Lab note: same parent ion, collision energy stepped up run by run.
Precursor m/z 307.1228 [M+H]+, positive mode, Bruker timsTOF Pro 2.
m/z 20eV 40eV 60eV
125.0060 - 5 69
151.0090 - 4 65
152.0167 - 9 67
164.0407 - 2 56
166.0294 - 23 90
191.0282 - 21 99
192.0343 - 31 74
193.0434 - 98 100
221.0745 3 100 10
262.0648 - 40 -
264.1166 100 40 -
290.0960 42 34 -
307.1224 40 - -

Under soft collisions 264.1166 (C13H18N3OS+) leads; under hard collisions 193.0434 (C9H9N2OS+) leads.
Question: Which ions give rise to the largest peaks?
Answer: 290.0960 C14H16N3O2S+, 264.1166 C13H18N3OS+, 262.0648 C12H12N3O2S+, 221.0745 C11H13N2OS+, 193.0434 C9H9N2OS+, 192.0343 C9H8N2OS+, 191.0282 C9H7N2OS+, 164.0407 C8H8N2S+
Question: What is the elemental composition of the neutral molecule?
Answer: C14H18N4O2S
Question: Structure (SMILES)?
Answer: CCOc1ccc2nc(N3CCN(C(N)=O)CC3)sc2c1
